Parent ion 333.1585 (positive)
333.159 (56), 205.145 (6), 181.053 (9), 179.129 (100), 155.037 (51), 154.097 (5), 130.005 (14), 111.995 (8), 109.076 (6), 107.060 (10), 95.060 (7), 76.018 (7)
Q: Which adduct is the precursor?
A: [M+H]+
Q: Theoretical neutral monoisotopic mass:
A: 332.1516
Q: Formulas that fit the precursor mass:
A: C8H25ClN8O2S (+0.8 ppm), C16H21ClN6 (-1.2 ppm), C11H18F2N8O2 (-2.6 ppm), C19H19F3N2 (+3.6 ppm), C14H25F4O2P (-4.8 ppm); 25 CHNOPSFCl formulas within 5 ppm
Q: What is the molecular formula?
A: C16H21ClN6
Q: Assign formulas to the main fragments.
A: 181.053 C9H10ClN2+; 179.129 C9H15N4+; 155.037 C7H8ClN2+; 111.995 C5H3ClN+; 107.060 C6H7N2+
Q: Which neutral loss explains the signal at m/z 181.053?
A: C7H12N4
Q: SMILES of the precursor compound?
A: Cc1cc(N(C)C)nc(N2CCN(c3ccc(Cl)cn3)CC2)n1
Q: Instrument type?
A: Orbitrap ID-X, MSn scans merged into one pseudo-MS2
Q: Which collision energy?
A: stepped or merged NCE 20/40/45/60
